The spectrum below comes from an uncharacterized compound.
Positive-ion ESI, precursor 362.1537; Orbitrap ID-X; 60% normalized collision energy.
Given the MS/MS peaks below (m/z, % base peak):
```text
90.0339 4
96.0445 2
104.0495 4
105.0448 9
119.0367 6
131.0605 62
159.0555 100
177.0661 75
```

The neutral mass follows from [M+H]+ as 362.1537 - 1.0073 = 361.1464 Da.
Tolerance 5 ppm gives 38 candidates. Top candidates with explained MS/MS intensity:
C16H17F2N7O +0.4 ppm, 71%
C18H23N3O3S +1.1 ppm, 100%
C13H18F3N7O2 -2.7 ppm, 100%
C12H24N7O2PS +4.0 ppm, 100%
C14H22F2N5O2P -4.1 ppm, 100%
Candidates C18H23N3O3S and C13H18F3N7O2 explain the spectrum equally; C18H23N3O3S is correct (+1.1 ppm, RDBE 9).
Fragment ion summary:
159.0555 C9H7N2O+, loss of C9H17NO2S
131.0605 C8H7N2+, loss of C10H17NO3S
Matched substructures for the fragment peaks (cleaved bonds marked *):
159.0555 *C(=O)c1nc(C)n2ccccc12
131.0605 *c1nc(C)n2ccccc12
Best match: 4-{3-methylimidazo[1,5-a]pyridine-1-carbonyl}-1lambda6-thia-4-azaspiro[5.5]undecane-1,1-dione (C18H23N3O3S), SMILES Cc1nc(C(=O)N2CCS(=O)(=O)C3(CCCCC3)C2)c2ccccn12
